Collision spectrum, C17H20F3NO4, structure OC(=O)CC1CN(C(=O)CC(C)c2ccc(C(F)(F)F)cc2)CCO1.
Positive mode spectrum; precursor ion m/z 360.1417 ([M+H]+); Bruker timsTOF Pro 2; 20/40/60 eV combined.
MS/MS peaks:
mz | 86.0612 | 110.0612 | 128.0714 | 133.0458 | 146.0822 | 153.0521 | 159.0427 | 173.0582 | 187.0735 | 360.1425
Rel. Int. | 22 | 5 | 61 | 52 | 55 | 47 | 40 | 100 | 7 | 72
Ion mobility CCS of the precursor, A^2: 179.9
